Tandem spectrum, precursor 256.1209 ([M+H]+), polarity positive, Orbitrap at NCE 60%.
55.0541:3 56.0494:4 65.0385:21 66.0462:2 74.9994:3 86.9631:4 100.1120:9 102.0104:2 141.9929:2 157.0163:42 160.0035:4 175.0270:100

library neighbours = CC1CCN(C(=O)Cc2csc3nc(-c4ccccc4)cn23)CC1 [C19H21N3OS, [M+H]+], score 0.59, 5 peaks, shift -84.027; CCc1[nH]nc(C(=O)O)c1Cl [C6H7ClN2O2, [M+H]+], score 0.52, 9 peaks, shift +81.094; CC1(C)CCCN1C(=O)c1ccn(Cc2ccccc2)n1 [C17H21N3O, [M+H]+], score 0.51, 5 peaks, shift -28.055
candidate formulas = C11H18N3O2P (-0.2 ppm), C12H18ClN3O (-0.8 ppm), C8H19FN3O3P (-4.6 ppm); 7 CHNOPSFCl formulas within 5 ppm
formula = C12H18ClN3O
fragments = 157.0163 C6H6ClN2O+, 100.1120 C6H14N+, 65.0385 C5H5+, 56.0494 C3H6N+, 55.0541 C4H7+
groups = amide, pyrazole, aryl chloride
smiles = CCc1n[nH]c(C(=O)N2CCCCCC2)c1Cl
name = 1-(4-chloro-3-ethyl-1H-pyrazole-5-carbonyl)azepane
